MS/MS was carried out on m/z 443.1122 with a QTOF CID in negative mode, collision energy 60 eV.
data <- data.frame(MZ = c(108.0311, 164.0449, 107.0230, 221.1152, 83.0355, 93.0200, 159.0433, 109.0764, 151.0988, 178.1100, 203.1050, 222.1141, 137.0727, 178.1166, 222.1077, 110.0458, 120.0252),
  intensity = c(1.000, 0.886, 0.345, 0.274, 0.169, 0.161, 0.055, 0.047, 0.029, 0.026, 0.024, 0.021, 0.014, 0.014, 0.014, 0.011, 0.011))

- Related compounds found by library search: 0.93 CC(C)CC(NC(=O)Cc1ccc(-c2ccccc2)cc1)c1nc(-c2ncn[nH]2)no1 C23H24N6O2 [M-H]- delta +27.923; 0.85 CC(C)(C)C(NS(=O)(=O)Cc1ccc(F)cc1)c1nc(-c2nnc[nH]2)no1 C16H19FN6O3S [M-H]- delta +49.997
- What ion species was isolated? [M-H]-
- Chemical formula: C17H19F3N6O3S
- Functional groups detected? sulfonamide, benzene ring, trifluoromethyl
- Canonical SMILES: CC(C)CC(NS(=O)(=O)Cc1cccc(C(F)(F)F)c1)c1nc(-c2nnc[nH]2)no1
